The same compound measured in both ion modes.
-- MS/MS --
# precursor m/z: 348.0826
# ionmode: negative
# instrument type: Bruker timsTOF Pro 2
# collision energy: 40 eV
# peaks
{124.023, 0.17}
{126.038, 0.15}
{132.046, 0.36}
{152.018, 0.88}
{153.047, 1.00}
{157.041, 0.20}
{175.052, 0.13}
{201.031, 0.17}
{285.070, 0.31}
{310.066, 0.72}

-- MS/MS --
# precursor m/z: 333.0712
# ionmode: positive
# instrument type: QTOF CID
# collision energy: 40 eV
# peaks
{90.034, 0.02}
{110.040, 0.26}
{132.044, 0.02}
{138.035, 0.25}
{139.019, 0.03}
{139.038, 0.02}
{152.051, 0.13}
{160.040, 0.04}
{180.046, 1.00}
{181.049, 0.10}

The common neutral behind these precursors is 349.0899 from 348.0826 as [M-H]-; 349.0905 from 333.0712 as [M+H-NH3]+.
formula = C16H16FN3O3S
fragments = from the [M+H-NH3]+ precursor, 180.046 C9H7FNO2+, 160.040 C9H6NO2+, 152.051 C8H7FNO+, 138.035 C7H5FNO+, 110.040 C6H5FN+
smiles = CC(=O)Nc1cc(C(=O)Nc2sc(C)c(C)c2C(N)=O)ccc1F
